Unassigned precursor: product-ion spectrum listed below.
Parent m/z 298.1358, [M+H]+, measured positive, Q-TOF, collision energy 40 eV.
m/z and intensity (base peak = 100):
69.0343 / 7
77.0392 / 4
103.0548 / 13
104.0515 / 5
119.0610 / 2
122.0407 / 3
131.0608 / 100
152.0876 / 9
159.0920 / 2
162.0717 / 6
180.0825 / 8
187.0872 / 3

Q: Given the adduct [M+H]+, what is the neutral mass? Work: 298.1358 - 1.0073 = 297.1285 Da.
Elemental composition C17H16FN3O (+2.6 ppm, RDBE 11), picked from 25 formulas within 10 ppm.
Product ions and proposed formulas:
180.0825 C10H11FNO+, loss of C7H6N2
162.0717 C10H9FN+, loss of C7H8N2O
152.0876 C9H11FN+, loss of C8H6N2O
131.0608 C8H7N2+, loss of C9H10FNO
69.0343 C4H5O+, loss of C13H12FN3
Give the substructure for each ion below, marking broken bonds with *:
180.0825 *CC(C)C(=O)Nc1ccccc1F
131.0608 *Cn1ncc2ccccc21
69.0343 *CC(C)C(*)=O
Answer: N-(2-fluorophenyl)-3-(1H-indazol-1-yl)-2-methylpropanamide; C17H16FN3O; c1ccc2c(c1)cnn2CC(C)C(=O)Nc1ccccc1F
